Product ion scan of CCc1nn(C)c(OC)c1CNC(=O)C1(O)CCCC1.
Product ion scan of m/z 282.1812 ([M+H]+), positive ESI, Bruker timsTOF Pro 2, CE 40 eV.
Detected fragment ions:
123.055  75 <C6H7N2O+>
125.071  31 <C6H9N2O+>
126.079  26 <C6H10N2O+>
137.071  67 <C7H9N2O+>
138.079  299 <C7H10N2O+>
141.103  171 <C7H13N2O+>
153.103  1000 <C8H13N2O+>
196.108  57 <C9H14N3O2+>
